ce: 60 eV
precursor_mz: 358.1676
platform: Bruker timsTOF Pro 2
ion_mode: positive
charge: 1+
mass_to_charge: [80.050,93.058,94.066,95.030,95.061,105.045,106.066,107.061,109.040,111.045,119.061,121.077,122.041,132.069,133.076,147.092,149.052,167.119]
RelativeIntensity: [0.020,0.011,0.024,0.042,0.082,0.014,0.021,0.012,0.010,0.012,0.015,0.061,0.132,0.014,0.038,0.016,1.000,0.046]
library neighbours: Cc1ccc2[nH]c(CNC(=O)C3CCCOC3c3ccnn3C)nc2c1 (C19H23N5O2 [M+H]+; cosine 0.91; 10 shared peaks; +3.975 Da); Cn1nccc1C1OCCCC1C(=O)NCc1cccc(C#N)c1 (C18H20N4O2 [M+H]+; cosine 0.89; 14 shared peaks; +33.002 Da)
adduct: [M+H]+
candidate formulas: C18H20FN5O2 (+0.6 ppm), C12H26Cl2FN7 (-2.1 ppm), C15H26F3NO3S (+5.0 ppm), C13H26F2N3O4P (-7.2 ppm); 51 CHNOPSFCl formulas within 10 ppm
formula: C18H20FN5O2
precursor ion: C18H21FN5O2+
fragments: 149.052 C8H6FN2+, 133.076 C8H9N2+, 95.061 C5H7N2+
smiles: Cn1nccc1C1OCCCC1C(=O)NCc1nc2cc(F)ccc2[nH]1
name: (2R,3R)-N-[(5-fluoro-1H-1,3-benzodiazol-2-yl)methyl]-2-(1-methyl-1H-pyrazol-5-yl)oxane-3-carboxamide
